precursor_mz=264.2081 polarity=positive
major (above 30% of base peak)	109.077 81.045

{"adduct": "[M+H]+", "candidate_formulas": "C12H26FN3O2 (-0.3 ppm), C14H30ClNO (-2.9 ppm), C15H25N3O (+4.0 ppm), C8H22FN9 (+9.9 ppm); 6 CHNOPSFCl formulas within 10 ppm", "formula": "C15H25N3O", "smiles": "CCn1nccc1CNCC1CCOC2(CCC2)C1", "instrument": "Bruker timsTOF Pro 2", "collision_energy": "40 eV"}
